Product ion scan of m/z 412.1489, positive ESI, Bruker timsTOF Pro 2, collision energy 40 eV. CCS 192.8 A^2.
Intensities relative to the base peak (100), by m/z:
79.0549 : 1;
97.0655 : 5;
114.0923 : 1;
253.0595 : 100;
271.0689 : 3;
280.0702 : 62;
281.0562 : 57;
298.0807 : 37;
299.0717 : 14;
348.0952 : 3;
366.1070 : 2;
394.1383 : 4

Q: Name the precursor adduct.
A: [M+H]+
Q: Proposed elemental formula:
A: C19H20F3N3O4
Q: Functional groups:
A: amide, alcohol, benzene ring, trifluoromethyl
Q: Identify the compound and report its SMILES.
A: C(CO)C1(NC(=O)c2nn(-c3cccc(C(F)(F)F)c3)c(C)cc2=O)CCOC1
